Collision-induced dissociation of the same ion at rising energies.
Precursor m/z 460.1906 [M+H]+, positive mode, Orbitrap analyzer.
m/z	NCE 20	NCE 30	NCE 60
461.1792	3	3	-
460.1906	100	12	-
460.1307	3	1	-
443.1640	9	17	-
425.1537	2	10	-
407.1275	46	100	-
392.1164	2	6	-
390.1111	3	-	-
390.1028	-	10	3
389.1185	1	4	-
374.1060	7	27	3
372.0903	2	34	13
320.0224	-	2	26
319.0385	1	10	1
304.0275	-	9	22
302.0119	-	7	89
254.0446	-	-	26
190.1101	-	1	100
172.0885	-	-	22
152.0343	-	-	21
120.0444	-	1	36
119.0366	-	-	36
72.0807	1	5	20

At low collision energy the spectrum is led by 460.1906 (C23H30N3O5S+); at high energy, 190.1101 (C11H14N2O+) takes over.
fragments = 443.1640 C23H27N2O5S+; 374.1060 C19H20NO5S+; 372.0903 C19H18NO5S+; 304.0275 C14H10NO5S+; 302.0119 C14H8NO5S+; 190.1101 C11H14N2O+; 172.0885 C12H12O+; 120.0444 C7H6NO+
formula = C23H29N3O5S
smiles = CC(C)CCOc1ccc(S(=O)(=O)Nc2ccc(C(=O)N3CCCC3)cc2)cc1C(N)=O
